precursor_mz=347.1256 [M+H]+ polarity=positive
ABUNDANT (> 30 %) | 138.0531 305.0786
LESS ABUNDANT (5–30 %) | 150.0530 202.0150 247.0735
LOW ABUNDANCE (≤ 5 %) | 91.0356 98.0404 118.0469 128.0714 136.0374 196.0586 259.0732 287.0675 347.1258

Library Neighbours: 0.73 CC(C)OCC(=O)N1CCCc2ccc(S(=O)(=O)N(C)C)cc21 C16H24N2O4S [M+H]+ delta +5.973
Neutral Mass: 346.1174
Candidate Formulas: C12H21F3N2O4S (+2.6 ppm), C8H20F2N8OS2 (+4.0 ppm), C13H14F4N6O (+5.2 ppm); 89 CHNOPSFCl formulas within 10 ppm
Formula: C12H21F3N2O4S
Fragments: 305.0786 C9H16F3N2O4S+; 202.0150 C5H7F3NO2S+; 138.0531 C5H7F3N+
Neutral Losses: C3H6 (propene) to 305.0786
Groups: amide, sulfonamide, pyrrolidine, trifluoromethyl
Smiles: CC(C)OCC(=O)N1CC(C(F)(F)F)C(S(=O)(=O)N(C)C)C1
Instrument: Bruker timsTOF Pro 2
Collision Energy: stepped 20/40/60 eV
Ccs: 171.4
